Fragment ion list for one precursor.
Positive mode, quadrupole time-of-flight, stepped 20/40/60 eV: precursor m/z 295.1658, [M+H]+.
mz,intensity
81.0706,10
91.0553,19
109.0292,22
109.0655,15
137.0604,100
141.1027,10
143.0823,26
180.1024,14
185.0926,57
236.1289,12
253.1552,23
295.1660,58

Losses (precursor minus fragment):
C2H2O (ketene) to 253.1552
What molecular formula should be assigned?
C15H22N2O4
SMILES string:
CC(=O)NCC1CN(C(=O)c2occc2C(C)C)CCO1
